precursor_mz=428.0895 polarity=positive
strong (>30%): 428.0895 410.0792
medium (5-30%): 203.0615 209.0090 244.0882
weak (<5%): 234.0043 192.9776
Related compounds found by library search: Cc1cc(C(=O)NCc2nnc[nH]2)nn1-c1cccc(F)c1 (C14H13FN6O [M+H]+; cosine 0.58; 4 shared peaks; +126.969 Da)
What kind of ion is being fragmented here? [M+H]+
Neutral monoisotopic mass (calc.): 427.0824
MolecularFormula: C21H18FN3O2S2
Resolved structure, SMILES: Cn1nc(-c2ccc(F)cc2)cc1C(=O)NCC(O)c1ccc(-c2cccs2)s1
Which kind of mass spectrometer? Orbitrap ID-X
Energy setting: 20% (normalized)
